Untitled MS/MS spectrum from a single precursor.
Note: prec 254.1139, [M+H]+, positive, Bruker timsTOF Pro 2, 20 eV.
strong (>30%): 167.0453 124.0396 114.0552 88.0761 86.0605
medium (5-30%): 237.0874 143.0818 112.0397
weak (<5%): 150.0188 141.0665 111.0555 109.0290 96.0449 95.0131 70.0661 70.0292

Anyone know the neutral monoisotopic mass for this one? 253.1063
Give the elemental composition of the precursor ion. C11H16N3O4+
Interpreted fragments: 114.0552 C5H8NO2+; 88.0761 C4H10NO+; 86.0605 C4H8NO+
Which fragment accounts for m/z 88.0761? C4H10NO+
Anyone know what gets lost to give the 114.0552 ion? C6H8N2O2
Molecular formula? C11H15N3O4
DBE: 6
What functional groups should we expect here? amide; urea; morpholine; furan
Enter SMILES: NC(=O)c1ccc(CNC(=O)N2CCOCC2)o1
